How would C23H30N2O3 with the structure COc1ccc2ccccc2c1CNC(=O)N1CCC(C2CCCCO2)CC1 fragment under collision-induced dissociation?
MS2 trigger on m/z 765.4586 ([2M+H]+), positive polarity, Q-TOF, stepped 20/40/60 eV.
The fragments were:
**s [>30%]** 171.082 [C12H11O+] 196.132 [C11H18NO2+] 383.233 [C23H31N2O3+]
**m [5-30%]** 108.045 [C6H6NO+] 225.161 [C12H21N2O2+]
CCS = 264.0
